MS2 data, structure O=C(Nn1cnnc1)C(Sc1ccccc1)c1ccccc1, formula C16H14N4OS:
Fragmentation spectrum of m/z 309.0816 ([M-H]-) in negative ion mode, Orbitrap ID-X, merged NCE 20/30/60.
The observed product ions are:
68.025:999 109.011:110 159.067:84 199.058:74 200.070:408 309.081:666
